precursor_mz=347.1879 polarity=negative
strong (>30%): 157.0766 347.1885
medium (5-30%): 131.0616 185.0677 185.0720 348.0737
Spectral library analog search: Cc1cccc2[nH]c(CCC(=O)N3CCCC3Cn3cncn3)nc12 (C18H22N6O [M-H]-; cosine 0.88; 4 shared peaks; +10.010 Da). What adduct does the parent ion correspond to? [M-H]-. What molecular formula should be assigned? C21H24N4O. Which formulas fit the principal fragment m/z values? 185.0720 C11H9N2O-; 157.0766 C10H9N2-; 131.0616 C8H7N2-. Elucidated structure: Cc1cccc2[nH]c(CCC(=O)N3CC(N)C(c4ccccc4)C3)nc12. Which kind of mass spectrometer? Bruker timsTOF Pro 2. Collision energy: stepped 20/40/60 eV. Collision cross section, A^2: 198.2.
